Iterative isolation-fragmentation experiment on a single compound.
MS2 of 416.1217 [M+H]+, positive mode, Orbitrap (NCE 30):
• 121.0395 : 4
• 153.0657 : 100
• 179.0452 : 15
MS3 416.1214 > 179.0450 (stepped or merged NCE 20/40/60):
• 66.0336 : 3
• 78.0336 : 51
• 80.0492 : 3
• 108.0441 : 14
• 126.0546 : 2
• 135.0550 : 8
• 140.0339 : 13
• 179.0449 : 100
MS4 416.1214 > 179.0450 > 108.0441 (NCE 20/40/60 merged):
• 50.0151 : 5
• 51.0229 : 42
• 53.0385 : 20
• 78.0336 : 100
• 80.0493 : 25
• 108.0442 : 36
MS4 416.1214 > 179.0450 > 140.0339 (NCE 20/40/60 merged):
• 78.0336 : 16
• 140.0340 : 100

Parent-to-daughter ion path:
C21H17F3N3O3+ -(C13H10F3N)-> C8H7N2O3+ -(C2HNO2)-> C6H6NO+
C21H17F3N3O3+ -(C13H10F3N)-> C8H7N2O3+ -(C2HN)-> C6H6NO3+
Formula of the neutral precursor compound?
C21H16F3N3O3
Elucidated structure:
COc1ccncc1C(=O)NC(=O)Nc1ccc(-c2ccccc2)c(C(F)(F)F)c1
Name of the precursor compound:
S1P1 Agonist III
